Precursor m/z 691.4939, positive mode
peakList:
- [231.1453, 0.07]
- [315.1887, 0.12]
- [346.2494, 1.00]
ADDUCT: [2M+H]+
FORMULA: C20H31N3O2
INSTRUMENT: Bruker timsTOF Pro 2
COLLISION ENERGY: 40 eV
